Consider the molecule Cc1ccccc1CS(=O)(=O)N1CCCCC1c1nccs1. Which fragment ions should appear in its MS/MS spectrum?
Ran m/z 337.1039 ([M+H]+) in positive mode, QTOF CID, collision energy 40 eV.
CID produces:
105.070;1.00
188.145;0.14
77.039;0.03
103.055;0.03
79.055;0.03
